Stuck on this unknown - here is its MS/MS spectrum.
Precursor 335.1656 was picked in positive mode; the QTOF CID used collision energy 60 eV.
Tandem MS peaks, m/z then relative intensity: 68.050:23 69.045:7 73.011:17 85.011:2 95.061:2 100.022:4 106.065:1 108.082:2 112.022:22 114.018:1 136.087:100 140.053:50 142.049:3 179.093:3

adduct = [M+H]+
neutral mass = 334.1576
precursor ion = C15H23N6OS+
fragments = 140.053 C7H10NS+, 136.087 C7H10N3+, 112.022 C5H6NS+, 100.022 C4H6NS+, 69.045 C3H5N2+, 68.050 C4H6N+
formula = C15H22N6OS
rdbe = 8
groups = urea, thiazole
smiles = CCC(NC(=O)NC1CCCn2nc(C)nc21)c1ncc(C)s1
